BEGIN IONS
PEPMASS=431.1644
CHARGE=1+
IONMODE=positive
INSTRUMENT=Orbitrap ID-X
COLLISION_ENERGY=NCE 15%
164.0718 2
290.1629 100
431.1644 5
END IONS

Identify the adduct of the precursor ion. [M+H]+. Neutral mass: 430.1562. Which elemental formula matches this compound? C22H26N2O5S. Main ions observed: 290.1629 C16H22N2O3+. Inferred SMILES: O=C(CN(c1ccc2c(c1)OCCO2)S(=O)(=O)c1ccccc1)N1CCCCCC1.
